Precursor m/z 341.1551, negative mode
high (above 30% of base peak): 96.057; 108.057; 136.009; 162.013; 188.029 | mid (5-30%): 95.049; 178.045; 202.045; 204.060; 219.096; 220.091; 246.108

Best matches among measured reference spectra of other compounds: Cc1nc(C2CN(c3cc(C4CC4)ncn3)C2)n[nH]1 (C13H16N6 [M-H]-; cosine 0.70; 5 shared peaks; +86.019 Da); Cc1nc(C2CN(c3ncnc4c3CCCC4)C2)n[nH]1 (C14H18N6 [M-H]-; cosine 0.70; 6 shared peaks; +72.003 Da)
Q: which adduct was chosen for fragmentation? [M-H]-
Monoisotopic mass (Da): 342.1627
What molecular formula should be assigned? C17H22N6S
What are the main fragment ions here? 246.108 C13H16N3S-; 220.091 C11H14N3S-; 219.096 C12H15N2S-; 204.060 C10H10N3S-; 188.029 C9H6N3S-; 162.013 C7H4N3S-; 108.057 C5H6N3-; 96.057 C4H6N3-
Substructure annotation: thiophene, pyrimidine
Proposed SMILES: Cc1nc(N2CC(c3n[nH]c(C)n3)C2)c2c(CC(C)C)csc2n1
Instrument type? Bruker timsTOF Pro 2
CE: 60 eV
Collision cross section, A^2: 189.2
